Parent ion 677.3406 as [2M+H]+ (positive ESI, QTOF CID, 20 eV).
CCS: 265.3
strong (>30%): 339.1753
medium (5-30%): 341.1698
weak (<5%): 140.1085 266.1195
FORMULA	C17H26N2O3S
NAME	N-ethyl-1-[4-(propan-2-yl)benzenesulfonamido]cyclopentane-1-carboxamide
SMILES	CCNC(=O)C1(NS(=O)(=O)c2ccc(C(C)C)cc2)CCCC1
